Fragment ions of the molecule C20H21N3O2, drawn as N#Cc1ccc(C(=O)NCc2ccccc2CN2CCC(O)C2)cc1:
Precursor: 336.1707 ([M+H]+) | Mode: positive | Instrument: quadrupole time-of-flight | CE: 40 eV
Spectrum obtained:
large (>30%): 130.0295
medium (5-30%): 102.0344	118.0657
small (<5%): 105.0704
CCS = 185.8
